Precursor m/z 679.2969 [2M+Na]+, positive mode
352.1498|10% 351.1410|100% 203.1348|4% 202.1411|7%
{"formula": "C17H20N4O3", "precursor_ion": "C34H40N8NaO6+", "instrument": "Bruker timsTOF Pro 2", "collision_energy": "60 eV", "ccs": "275.2"}
